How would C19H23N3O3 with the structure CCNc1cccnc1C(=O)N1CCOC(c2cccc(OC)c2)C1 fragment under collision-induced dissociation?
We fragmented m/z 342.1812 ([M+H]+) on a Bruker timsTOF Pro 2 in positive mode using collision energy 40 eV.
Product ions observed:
93.0450 (3, C5H5N2+), 94.0656 (12), 104.0499 (5, C7H6N+), 119.0606 (3, C7H7N2+), 121.0764 (63, C7H9N2+), 131.0608 (100, C8H7N2+), 149.0713 (55, C8H9N2O+), 192.1127 (2, C10H14N3O+), 221.1161 (5)
